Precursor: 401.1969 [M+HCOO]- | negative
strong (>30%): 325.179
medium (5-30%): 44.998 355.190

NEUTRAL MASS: 356.1988
CANDIDATE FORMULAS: C22H28O4 (-0.2 ppm), C12H26F2N6O4 (+0.9 ppm), C15H28N6O2S (-2.1 ppm), C23H29FS (+3.6 ppm); 22 CHNOPSFCl formulas within 5 ppm
FORMULA: C22H28O4
FRAGMENTS: 355.190 C22H27O4-; 325.179 C21H25O3-
NEUTRAL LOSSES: CH2O2 (formic acid from the adduct) to 355.190
SMILES: CC1CC2C3CCC4=CC(=O)C=CC4(C)C3=CCC2(C)C1(O)C(=O)CO
NAME: vamorolone
INSTRUMENT: Orbitrap ID-X
COLLISION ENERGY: NCE 15
